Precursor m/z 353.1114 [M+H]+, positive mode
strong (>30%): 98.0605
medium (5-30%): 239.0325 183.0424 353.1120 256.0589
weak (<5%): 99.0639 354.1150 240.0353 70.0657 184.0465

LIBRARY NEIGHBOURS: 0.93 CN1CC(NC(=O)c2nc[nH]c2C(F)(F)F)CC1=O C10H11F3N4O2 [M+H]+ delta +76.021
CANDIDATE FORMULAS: C17H15F3N2O3 (+1.8 ppm), C9H19F3N4O5S (+3.7 ppm), C12H24ClF2O5P (+6.6 ppm); 106 CHNOPSFCl formulas within 10 ppm
FORMULA: C17H15F3N2O3
PRECURSOR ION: C17H16F3N2O3+
FRAGMENTS: 256.0589 C12H9F3NO2+, 239.0325 C12H6F3O2+, 183.0424 C10H6F3+, 98.0605 C5H8NO+
SMILES: CN1CC(NC(=O)c2ccc(-c3cccc(C(F)(F)F)c3)o2)CC1=O
INSTRUMENT: Bruker timsTOF Pro 2
COLLISION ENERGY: 20/40/60 eV combined
CCS: 188.1
